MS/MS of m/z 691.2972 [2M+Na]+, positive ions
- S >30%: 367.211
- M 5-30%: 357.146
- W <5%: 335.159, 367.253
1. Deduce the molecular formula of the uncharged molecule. C17H22N2O5
2. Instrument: Bruker timsTOF Pro 2
3. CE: 20 eV
4. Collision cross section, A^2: 248.3
